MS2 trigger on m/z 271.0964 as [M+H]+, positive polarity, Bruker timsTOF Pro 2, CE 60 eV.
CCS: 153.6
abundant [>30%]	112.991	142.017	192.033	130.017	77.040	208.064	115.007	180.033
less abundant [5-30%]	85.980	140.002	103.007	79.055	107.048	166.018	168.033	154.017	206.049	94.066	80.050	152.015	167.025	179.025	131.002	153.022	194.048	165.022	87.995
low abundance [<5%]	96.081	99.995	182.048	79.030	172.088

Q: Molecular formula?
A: C11H15ClN4O2
Q: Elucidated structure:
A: NC(=O)CC1(O)CCCN(c2ncc(Cl)cn2)C1
